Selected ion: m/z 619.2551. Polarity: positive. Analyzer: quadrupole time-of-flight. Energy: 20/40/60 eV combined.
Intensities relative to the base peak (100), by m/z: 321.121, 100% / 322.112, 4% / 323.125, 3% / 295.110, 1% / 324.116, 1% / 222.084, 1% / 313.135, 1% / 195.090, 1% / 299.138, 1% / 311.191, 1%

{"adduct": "[2M+Na]+", "formula": "C17H18N2O3", "precursor_ion": "C34H36N4NaO6+", "fragments": "321.121 C17H18N2NaO3+", "smiles": "COC(=O)CCN(C(=O)c1cccnc1)c1ccccc1C", "name": "methyl 3-[N-(2-methylphenyl)-1-(pyridin-3-yl)formamido]propanoate"}
